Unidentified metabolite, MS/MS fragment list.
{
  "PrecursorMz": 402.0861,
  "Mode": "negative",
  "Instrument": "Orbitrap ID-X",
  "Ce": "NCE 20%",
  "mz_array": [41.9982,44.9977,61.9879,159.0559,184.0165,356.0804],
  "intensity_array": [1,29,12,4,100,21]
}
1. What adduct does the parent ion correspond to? [M+HCOO]-
2. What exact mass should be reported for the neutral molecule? 357.0880
3. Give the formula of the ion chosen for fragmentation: C19H17ClN3O5-
4. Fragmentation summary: 356.0804 C18H15ClN3O3-; 184.0165 C8H7ClNO2-; 159.0559 C9H7N2O-
5. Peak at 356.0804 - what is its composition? C18H15ClN3O3-
6. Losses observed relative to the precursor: CH2O2 (formic acid from the adduct) to 356.0804
7. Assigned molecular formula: C18H16ClN3O3
8. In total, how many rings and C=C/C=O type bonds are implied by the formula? 12
9. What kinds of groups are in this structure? amide, methoxy, benzene ring, aryl chloride
10. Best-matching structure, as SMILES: COc1cc(Cl)cc(C(=O)NCCc2nnc(-c3ccccc3)o2)c1
